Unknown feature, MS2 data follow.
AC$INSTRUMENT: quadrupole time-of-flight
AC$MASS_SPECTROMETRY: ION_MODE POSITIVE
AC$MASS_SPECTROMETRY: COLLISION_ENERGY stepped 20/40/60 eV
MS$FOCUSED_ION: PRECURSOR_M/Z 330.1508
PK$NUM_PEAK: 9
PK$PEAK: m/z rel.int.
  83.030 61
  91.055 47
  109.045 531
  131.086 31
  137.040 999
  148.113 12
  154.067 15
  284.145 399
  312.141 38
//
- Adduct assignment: [M+H]+
- Elemental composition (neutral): C19H20FNO3
- Structure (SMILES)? CCC(CNC(=O)c1cccc(F)c1C)(C(=O)O)c1ccccc1
